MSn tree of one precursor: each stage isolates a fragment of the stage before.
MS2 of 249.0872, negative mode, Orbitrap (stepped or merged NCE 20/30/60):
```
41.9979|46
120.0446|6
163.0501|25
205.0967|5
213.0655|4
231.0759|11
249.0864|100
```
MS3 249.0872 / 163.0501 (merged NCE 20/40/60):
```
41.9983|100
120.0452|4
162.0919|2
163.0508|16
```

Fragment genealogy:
C12H13N2O4-, minus C4H6O2 gives C8H7N2O2-
Adduct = [M-H]-
Formula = C12H14N2O4
Smiles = NC(=O)c1cccc(C(=O)NCCCC(=O)O)c1
